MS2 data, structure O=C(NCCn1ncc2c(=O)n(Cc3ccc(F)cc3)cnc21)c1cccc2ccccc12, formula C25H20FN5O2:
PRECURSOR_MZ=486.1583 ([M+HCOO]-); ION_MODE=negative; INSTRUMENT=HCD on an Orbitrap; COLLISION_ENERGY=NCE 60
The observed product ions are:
high, above 30% of base peak: 44.998, 243.069 [C12H8FN4O-] | mid, 5-30%: 134.023 [C5H2N4O-]
